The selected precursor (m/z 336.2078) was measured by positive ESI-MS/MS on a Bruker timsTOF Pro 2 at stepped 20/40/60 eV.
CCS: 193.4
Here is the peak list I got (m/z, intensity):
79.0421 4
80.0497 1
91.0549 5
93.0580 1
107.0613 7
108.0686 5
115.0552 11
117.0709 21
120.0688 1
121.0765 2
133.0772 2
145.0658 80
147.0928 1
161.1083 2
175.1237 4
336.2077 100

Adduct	[M+H]+
Fragments	145.0658 C10H9O+; 117.0709 C9H9+; 115.0552 C9H7+; 108.0686 C6H8N2+; 107.0613 C6H7N2+
Formula	C21H25N3O
Groups	amide; benzene ring; pyridine; piperidine
Smiles	O=C(NCC1CCN(c2ccncc2)CC1)c1ccc2c(c1)CCC2
